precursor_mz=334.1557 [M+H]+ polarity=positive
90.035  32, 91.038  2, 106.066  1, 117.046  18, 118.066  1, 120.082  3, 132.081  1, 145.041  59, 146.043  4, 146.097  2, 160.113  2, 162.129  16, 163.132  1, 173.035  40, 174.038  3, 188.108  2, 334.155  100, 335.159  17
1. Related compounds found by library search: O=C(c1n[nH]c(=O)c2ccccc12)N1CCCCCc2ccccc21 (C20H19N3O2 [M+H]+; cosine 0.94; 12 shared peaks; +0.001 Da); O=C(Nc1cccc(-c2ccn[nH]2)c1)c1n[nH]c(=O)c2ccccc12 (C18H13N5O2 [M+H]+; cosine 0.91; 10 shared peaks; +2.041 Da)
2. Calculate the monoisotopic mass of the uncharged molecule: 333.1477
3. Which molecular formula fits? C20H19N3O2
4. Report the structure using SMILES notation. C1(C)CCCN(C(=O)c2n[nH]c(=O)c3ccccc23)c2ccccc21
5. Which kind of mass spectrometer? Bruker timsTOF Pro 2
6. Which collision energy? stepped 20/40/60 eV
7. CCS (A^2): 173.4
